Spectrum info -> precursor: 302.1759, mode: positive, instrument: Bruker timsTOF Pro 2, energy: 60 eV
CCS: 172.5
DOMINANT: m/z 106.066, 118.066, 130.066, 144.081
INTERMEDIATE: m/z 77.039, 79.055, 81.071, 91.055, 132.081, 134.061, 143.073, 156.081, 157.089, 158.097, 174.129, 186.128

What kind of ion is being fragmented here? [M+H]+
Composition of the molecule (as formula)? C18H23NO3
SMILES: O=C(COC1CCOC1)N1CC2(CCCC2)c2ccccc21
Library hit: 1-{1',2'-dihydrospiro[cyclopentane-1,3'-indol]-1'-yl}-2-(oxolan-3-yloxy)ethan-1-one
